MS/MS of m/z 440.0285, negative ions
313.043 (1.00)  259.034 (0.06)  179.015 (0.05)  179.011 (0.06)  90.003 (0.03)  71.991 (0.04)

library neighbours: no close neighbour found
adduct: [M+Cl]-
formula: C15H20ClN3O4S2
precursor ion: C15H20Cl2N3O4S2-
fragments: 313.043 C13H14ClN2O3S-; 90.003 C2H4NOS-; 71.991 C2H2NS-
rdbe: 7
smiles: NC(=O)CSCCC(=O)Nc1ccc(Cl)c(S(=O)(=O)N2CCCC2)c1
instrument: Bruker timsTOF Pro 2
collision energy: 40 eV
ccs: 195.1
